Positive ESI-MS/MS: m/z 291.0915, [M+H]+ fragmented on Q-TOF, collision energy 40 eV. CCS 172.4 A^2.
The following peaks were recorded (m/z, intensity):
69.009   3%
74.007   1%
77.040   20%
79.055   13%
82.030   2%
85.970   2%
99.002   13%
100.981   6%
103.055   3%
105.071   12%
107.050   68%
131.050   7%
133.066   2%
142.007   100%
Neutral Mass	290.0837
Precursor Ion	C13H15N4O2S+
Fragments	142.007 C4H4N3OS+; 107.050 C7H7O+; 77.040 C6H5+
Diagnostic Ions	77.040 = phenyl
Formula	C13H14N4O2S
Rdbe	9
Groups	urea; benzene ring
Smiles	Cc1nnc(NC(=O)N2CC(Oc3ccccc3)C2)s1
